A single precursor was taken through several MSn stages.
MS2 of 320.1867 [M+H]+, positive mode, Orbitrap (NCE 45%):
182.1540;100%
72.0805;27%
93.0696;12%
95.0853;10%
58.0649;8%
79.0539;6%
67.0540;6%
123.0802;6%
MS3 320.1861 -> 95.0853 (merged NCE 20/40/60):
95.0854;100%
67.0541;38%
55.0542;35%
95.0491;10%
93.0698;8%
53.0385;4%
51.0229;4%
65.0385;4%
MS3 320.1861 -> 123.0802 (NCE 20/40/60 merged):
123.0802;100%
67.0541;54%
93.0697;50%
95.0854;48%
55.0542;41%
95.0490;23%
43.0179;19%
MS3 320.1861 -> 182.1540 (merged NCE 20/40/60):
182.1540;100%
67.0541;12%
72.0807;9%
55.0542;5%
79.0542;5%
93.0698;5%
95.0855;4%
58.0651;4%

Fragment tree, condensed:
C18H26NO4+ -(C11H15NO4)-> C7H11+
C18H26NO4+ -(C10H15NO3)-> C8H11O+
C18H26NO4+ -(C7H6O3)-> C11H20NO+
formula: C18H25NO4
name: 2-(2-{9-oxa-2-azaspiro[5.5]undecan-2-yl}ethoxy)benzoic acid
smiles: O=C(O)c1ccccc1OCCN1CCCC2(CCOCC2)C1
